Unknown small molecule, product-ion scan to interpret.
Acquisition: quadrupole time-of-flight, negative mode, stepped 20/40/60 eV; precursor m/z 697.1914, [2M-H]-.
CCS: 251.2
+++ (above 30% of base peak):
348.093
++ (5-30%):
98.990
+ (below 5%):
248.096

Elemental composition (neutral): C18H15N5OS
Predicted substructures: amide, nitrile, thioether, benzene ring
Which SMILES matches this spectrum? Cc1ccc(C#N)cc1NC(=O)c1ccc(CSc2nnc[nH]2)cc1
